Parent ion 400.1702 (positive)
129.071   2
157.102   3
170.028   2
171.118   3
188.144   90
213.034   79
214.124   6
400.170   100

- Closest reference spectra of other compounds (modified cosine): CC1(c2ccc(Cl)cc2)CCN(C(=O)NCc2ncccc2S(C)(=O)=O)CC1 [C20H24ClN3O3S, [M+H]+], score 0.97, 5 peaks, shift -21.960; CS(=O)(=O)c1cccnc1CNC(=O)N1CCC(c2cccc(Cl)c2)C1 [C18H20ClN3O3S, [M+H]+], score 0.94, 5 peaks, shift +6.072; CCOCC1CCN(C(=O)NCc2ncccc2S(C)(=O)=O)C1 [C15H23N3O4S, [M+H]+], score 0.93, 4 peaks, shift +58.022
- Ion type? [M+H]+
- State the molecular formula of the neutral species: C21H25N3O3S
- Looking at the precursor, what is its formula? C21H26N3O3S+
- Top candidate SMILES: CS(=O)(=O)c1cccnc1CNC(=O)N1CC(c2ccccc2)C2(CCC2)C1
- Instrument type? Bruker timsTOF Pro 2
- Collision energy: 20 eV
- Collision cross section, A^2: 199.5
